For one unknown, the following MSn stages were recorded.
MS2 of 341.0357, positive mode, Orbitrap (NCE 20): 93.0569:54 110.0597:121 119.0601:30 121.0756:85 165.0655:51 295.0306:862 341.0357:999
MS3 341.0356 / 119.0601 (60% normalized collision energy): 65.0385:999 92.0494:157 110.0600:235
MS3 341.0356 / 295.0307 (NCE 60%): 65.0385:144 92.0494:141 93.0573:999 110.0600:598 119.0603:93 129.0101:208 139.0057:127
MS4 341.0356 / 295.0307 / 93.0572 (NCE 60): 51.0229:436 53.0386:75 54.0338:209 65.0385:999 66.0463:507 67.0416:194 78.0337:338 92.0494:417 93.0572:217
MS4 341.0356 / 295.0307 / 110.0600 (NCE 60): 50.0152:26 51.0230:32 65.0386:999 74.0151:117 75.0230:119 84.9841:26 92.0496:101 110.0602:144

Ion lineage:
C14H14ClN2O4S+, minus C7H7ClO4S gives C7H7N2+
C14H14ClN2O4S+, minus CH2O2 gives C13H12ClN2O2S+, minus C7H5ClNO2S gives C6H7N+
Adduct: [M+H]+
Formula: C14H13ClN2O4S
Smiles: O=S(=O)(c1cccc(Cl)c1)N(CC(=O)O)Cc1ccccn1
